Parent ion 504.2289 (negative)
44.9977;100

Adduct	[M+HCOO]-
Neutral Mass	459.2304
Formula	C23H33N5O3S
Precursor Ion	C24H34N5O5S-
Groups	amide, aniline nitrogen, sulfonamide, benzene ring, piperidine, piperazine, imidazole
Smiles	CCn1cnc(S(=O)(=O)N2CCC(C(=O)N3CCN(c4cc(C)ccc4C)CC3)CC2)c1
Name	1-(2,5-DIMETHYLPHENYL)-4-{1-[(1-ETHYL-1H-IMIDAZOL-4-YL)SULFONYL]PIPERIDINE-4-CARBONYL}PIPERAZINE
Instrument	Orbitrap ID-X
Collision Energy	NCE 60
